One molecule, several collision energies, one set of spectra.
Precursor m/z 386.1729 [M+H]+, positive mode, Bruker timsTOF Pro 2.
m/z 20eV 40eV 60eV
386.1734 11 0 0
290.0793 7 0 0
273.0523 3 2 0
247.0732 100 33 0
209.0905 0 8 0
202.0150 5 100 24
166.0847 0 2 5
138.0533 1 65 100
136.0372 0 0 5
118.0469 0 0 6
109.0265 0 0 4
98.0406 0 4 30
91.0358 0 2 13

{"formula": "C15H26F3N3O3S", "smiles": "CN(C)S(=O)(=O)C1CN(C(=O)NC2CCCCCC2)CC1C(F)(F)F", "name": "(3S,4S)-N-cycloheptyl-3-(dimethylsulfamoyl)-4-(trifluoromethyl)pyrrolidine-1-carboxamide"}
